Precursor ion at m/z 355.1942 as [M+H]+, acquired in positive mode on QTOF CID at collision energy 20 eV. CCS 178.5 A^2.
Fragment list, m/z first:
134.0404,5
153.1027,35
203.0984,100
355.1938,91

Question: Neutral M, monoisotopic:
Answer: 354.1856
Question: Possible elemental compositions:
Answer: C10H24F2N10S (-1.4 ppm), C20H23FN4O (+3.8 ppm), C12H24F6N4O (+4.2 ppm); 45 CHNOPSFCl formulas within 10 ppm
Question: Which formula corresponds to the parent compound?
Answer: C20H23FN4O
Question: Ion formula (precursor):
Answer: C20H24FN4O+
Question: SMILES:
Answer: CN(C)Cc1cc(OC2CCN(Cc3cccc(C#N)c3F)C2)ccn1
Question: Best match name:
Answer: 3-{[3-({2-[(dimethylamino)methyl]pyridin-4-yl}oxy)pyrrolidin-1-yl]methyl}-2-fluorobenzonitrile
